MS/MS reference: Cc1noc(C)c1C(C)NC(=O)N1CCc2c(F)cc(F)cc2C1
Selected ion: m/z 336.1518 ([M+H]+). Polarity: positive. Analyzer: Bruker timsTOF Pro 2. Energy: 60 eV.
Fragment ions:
```text
	178.0472[100]
	133.0461[99]
	153.0519[92]
	127.0364[67]
	82.0663[62]
	151.0363[54]
	141.0522[19]
	158.0409[19]
	152.0355[15]
	148.0566[13]
	80.0508[12]
	181.0339[12]
	167.0826[11]
	196.0579[10]
	124.0763[8]
	77.0399[7]
	81.0579[7]
	168.0627[7]
	125.0717[6]
	101.0395[6]
```
Ion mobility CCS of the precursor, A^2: 180.5
